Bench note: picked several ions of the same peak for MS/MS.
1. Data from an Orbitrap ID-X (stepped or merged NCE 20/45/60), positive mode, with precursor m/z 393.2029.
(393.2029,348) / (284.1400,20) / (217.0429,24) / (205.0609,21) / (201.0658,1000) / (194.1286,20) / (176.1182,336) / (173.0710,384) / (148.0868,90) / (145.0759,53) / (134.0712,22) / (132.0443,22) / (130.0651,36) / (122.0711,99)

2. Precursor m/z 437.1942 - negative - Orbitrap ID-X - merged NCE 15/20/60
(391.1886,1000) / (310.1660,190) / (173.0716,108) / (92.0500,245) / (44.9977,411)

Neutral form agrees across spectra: 392.1956 from 393.2029 as [M+H]+, 392.1960 from 437.1942 as [M+HCOO]-.
Q: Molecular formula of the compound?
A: C21H24N6O2
Q: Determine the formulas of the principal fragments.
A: from the [M+HCOO]- precursor, 391.1886 C21H23N6O2-; 173.0716 C10H9N2O-; 92.0500 C6H6N-
Q: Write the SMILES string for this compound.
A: Cc1ccc(N2CCCC(NC(=O)c3ccc(-n4c(C)c[nH]c4=O)cc3)C2)nn1
